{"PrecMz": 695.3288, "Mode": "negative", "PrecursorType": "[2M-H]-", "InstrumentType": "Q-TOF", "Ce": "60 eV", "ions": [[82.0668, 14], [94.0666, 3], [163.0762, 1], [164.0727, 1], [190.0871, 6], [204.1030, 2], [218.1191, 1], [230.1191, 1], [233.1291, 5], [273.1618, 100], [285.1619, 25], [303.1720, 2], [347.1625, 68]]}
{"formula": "C18H24N2O5", "fragments": "347.1625 C18H23N2O5-, 285.1619 C17H21N2O2-, 273.1618 C16H21N2O2-, 190.0871 C11H12NO2-, 82.0668 C5H8N-", "smiles": "COCc1ccc(C(=O)N2CCN(C3(C(=O)O)CCOC3)CC2)cc1"}
